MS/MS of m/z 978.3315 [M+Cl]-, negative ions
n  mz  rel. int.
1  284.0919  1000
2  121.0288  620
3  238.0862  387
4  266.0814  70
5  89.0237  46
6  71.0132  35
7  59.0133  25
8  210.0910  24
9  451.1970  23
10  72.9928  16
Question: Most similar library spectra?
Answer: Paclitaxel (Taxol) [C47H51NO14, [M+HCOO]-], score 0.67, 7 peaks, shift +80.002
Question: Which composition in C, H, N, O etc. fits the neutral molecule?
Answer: C50H57NO17
Question: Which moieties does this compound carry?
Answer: ester; amide; ketone; alcohol; glycoside; benzene ring
Question: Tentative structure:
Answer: C12(C)C(=O)C(O)C3=C(C)C(OC(=O)C(O)C(NC(=O)c4ccccc4)c4ccccc4)CC(O)(C(OC(=O)c4ccccc4)C1C1(OC(C)=O)COC1CC2OC1OCC(O)C(O)C1O)C3(C)C
Question: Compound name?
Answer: 10-Deacetyl-7-xylosyl Paclitaxel
Question: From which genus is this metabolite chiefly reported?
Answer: Taxus
Question: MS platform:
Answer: Orbitrap ID-X
Question: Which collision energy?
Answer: 30% (normalized)
